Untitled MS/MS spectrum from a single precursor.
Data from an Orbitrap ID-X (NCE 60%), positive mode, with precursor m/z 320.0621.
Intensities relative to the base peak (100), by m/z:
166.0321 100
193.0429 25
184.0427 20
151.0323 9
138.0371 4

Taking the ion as [M+H]+, the neutral mass is 320.0621 - 1.0073 = 319.0548 Da.
Accurate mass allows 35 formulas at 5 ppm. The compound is C15H14ClN3OS (+0.7 ppm, 10 rings plus double bonds).
Annotated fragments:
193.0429 C9H9N2OS+, loss of C6H6ClN
151.0323 C7H7N2S+, loss of C8H8ClNO
Cleavage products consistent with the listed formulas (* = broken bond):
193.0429 *Cc1nc2sc(C)c(C)c2c(=O)[nH]1
Pretty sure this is Cc1sc2nc(CNc3ccccc3Cl)[nH]c(=O)c2c1C - formula checks out as C15H14ClN3OS.
